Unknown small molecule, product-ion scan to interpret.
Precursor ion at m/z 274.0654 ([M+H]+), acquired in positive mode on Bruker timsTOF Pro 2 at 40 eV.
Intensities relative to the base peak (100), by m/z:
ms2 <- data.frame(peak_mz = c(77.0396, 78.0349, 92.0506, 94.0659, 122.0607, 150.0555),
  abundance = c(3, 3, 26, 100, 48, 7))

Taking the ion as [M+H]+, the neutral mass is 274.0654 - 1.0073 = 273.0581 Da.
Entry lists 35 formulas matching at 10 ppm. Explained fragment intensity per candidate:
C8H6F3N7O -1.7 ppm, 100%
C7H10F3N3O5 +3.2 ppm, 100%
C13H11N3O2S +3.4 ppm, 100%
C9H11N3O7 -5.8 ppm, 100%
Coverage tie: C13H11N3O2S and C9H11N3O7. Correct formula C13H11N3O2S, mass error +3.4 ppm, RDBE 10.
Here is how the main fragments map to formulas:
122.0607 C7H8NO+, loss of C6H4N2OS
94.0659 C6H8N+, loss of C7H4N2O2S
92.0506 C6H6N+, loss of C7H6N2O2S
Explained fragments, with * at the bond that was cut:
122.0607 *Cn1ccc(C)cc1=O
So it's Cc1ccn(Cc2nc(-c3ccsc3)no2)c(=O)c1, which fits C13H11N3O2S.
